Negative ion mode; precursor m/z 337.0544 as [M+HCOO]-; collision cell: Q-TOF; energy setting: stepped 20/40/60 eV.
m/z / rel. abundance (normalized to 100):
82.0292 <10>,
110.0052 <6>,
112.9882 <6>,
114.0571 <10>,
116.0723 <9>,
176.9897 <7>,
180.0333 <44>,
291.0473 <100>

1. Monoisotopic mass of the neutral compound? 292.0551
2. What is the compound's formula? C10H16N2O4S2
3. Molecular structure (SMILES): C1(OC)CN(S(=O)(=O)c2cnc(CC)s2)CC1O
